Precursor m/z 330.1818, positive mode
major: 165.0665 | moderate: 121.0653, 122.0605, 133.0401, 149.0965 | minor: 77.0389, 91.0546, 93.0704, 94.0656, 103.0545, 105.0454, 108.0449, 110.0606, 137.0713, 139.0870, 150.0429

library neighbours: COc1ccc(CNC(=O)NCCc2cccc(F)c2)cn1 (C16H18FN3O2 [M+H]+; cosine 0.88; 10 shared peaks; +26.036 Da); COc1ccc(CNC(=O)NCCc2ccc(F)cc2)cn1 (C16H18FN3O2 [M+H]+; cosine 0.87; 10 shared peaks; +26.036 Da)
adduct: [M+H]+
formula: C18H23N3O3
fragments: 165.0665 C8H9N2O2+, 149.0965 C10H13O+, 133.0401 C7H5N2O+, 122.0605 C7H8NO+, 121.0653 C8H9O+
name: 3-[1-(3-ethoxyphenyl)ethyl]-1-[(6-methoxypyridin-3-yl)methyl]urea
smiles: CC(NC(=O)NCc1ccc(OC)nc1)c1cccc(OCC)c1
instrument: Bruker timsTOF Pro 2
collision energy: 40 eV
ccs: 173.7
